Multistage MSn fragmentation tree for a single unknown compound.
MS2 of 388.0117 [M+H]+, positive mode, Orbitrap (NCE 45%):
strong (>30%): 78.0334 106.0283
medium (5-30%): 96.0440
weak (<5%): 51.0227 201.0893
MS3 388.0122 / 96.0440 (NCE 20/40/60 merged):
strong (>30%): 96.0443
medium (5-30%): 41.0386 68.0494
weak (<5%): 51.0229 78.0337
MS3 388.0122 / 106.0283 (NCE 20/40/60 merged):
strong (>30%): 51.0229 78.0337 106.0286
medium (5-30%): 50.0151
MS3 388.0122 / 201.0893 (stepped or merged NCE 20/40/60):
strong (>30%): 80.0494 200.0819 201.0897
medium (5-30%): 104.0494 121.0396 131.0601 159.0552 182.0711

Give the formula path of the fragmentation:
C17H15BrN3OS+, minus C11H11BrN2S gives C6H4NO+
C17H15BrN3OS+, minus C6H4BrS gives C11H11N3O+
FORMULA: C17H14BrN3OS
SMILES: Cc1nn(C(=O)c2cccnc2)c(C)c1Sc1ccc(Br)cc1
